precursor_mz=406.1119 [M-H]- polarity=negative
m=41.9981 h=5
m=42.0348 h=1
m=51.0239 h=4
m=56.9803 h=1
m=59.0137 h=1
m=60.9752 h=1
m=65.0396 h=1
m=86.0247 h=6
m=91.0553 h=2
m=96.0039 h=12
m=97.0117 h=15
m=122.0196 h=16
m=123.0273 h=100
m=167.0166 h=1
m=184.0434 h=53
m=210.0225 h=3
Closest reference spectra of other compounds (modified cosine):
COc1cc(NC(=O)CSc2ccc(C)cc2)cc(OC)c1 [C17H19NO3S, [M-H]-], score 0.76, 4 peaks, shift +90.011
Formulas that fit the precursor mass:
C23H21NO4S (+0.1 ppm), C26H18ClN3 (+0.6 ppm), C18H28Cl2NO3P (+1.9 ppm), C14H21F4NO8 (-2.8 ppm), C10H17F4N7O6 (+3.8 ppm); 81 CHNOPSFCl formulas within 5 ppm
Molecular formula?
C23H21NO4S
Major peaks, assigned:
184.0434 C8H10NO2S-; 123.0273 C7H7S-; 122.0196 C7H6S-; 97.0117 C5H5S-; 96.0039 C5H4S-; 86.0247 C3H4NO2-; 41.9981 CNO-
Structural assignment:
O=C(O)CC(Cc1cccs1)NC(=O)OCC1c2ccccc2-c2ccccc21
Instrument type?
Orbitrap ID-X, MSn scans merged into one pseudo-MS2
Collision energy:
stepped or merged NCE 20/30/40/60
